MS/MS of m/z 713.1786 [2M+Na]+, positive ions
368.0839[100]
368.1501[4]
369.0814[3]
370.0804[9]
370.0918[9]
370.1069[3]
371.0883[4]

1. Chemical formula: C17H16FN3O2S
2. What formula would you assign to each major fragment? 368.0839 C17H16FN3NaO2S+
3. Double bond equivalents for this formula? 11
4. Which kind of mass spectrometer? Bruker timsTOF Pro 2
5. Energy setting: 20 eV
6. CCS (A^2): 246.7
